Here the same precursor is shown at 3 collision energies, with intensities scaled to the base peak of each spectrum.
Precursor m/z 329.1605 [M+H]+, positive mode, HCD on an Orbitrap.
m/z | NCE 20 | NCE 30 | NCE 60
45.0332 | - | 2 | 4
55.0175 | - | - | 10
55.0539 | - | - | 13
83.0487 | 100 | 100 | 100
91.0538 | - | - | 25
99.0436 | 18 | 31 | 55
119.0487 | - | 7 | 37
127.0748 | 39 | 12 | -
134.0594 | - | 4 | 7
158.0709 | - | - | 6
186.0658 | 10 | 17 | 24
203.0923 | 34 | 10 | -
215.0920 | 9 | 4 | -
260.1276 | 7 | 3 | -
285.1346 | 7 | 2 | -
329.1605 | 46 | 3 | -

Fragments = 203.0923 C10H11N4O+, 186.0658 C10H8N3O+, 127.0748 C7H11O2+, 119.0487 C8H7O+, 99.0436 C5H7O2+, 91.0538 C7H7+, 83.0487 C5H7O+, 55.0539 C4H7+
Formula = C17H20N4O3
Name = 8-{3-[(1H-1,2,4-TRIAZOL-1-YL)METHYL]BENZOYL}-1,4-DIOXA-8-AZASPIRO[4.5]DECANE
Smiles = C1CN(C(=O)c2cccc(Cn3cncn3)c2)CCC12OCCO2
